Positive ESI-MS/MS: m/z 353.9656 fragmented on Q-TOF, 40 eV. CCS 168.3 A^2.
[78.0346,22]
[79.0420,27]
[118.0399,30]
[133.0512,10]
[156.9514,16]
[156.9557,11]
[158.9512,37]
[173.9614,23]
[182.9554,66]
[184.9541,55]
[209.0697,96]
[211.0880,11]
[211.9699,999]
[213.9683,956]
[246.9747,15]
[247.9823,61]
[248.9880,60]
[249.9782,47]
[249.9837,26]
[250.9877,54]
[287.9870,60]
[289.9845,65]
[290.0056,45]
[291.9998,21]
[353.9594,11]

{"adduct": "[M+H]+", "formula": "C11H8BrN5O2S", "fragments": "118.0399 C6H4N3+", "name": "N-{6-bromo-[1,2,4]triazolo[1,5-a]pyridin-2-yl}pyridine-3-sulfonamide", "smiles": "n12cc(Br)ccc1nc(NS(=O)(=O)c1cccnc1)n2"}
